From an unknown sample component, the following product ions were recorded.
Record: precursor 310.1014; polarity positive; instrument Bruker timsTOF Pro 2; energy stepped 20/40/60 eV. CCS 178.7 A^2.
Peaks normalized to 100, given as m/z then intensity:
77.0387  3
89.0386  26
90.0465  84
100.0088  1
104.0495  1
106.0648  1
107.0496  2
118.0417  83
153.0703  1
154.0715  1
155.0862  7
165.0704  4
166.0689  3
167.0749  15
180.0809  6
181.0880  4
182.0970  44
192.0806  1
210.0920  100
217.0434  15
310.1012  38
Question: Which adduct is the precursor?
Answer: [M+H]+
Question: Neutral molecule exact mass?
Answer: 309.0936
Question: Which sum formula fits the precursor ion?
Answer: C17H16N3OS+
Question: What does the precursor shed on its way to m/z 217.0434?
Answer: C6H7N
Question: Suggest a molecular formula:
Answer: C17H15N3OS
Question: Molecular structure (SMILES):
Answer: O=C(Nc1ccccc1)c1ccc(CSc2ncc[nH]2)cc1
Question: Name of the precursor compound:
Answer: 4-[(1H-imidazol-2-ylsulfanyl)methyl]-N-phenylbenzamide
